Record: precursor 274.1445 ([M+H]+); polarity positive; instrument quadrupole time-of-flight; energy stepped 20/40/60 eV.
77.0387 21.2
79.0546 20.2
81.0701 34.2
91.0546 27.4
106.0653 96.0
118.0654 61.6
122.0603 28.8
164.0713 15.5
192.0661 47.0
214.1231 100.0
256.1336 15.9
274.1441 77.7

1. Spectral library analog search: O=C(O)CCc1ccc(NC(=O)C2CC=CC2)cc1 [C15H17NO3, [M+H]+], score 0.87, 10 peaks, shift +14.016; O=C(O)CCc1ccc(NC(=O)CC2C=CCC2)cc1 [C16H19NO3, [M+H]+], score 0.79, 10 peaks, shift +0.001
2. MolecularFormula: C16H19NO3
3. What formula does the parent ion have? C16H20NO3+
4. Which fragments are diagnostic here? 91.0546 = benzyl/tropylium, 77.0387 = phenyl
5. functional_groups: carboxylic acid; amide; benzene ring
6. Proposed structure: O=C(O)CCc1ccc(NC(=O)C2CC=CCC2)cc1
